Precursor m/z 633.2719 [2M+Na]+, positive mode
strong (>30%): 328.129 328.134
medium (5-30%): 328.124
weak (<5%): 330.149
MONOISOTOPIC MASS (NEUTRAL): 305.1416. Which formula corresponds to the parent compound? C20H19NO2. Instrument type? Bruker timsTOF Pro 2. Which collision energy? 20 eV. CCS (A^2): 238.8.
